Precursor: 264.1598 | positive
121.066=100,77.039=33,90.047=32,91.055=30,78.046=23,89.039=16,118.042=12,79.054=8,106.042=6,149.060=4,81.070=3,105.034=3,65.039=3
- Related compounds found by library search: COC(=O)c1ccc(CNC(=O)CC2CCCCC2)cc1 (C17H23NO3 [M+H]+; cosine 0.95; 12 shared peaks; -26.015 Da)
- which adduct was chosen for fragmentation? [M+H]+
- State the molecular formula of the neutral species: C15H21NO3
- Exercise: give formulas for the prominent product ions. 121.066 C8H9O+, 118.042 C8H6O+, 91.055 C7H7+, 90.047 C7H6+, 89.039 C7H5+, 79.054 C6H7+, 78.046 C6H6+, 77.039 C6H5+
- Detected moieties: ester, alcohol, methoxy, secondary amine, benzene ring
- Output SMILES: N(Cc1ccc(C(=O)OC)cc1)C1CCCC1CO
- Instrument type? Bruker timsTOF Pro 2
- CE: 60 eV
- CCS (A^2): 167.1
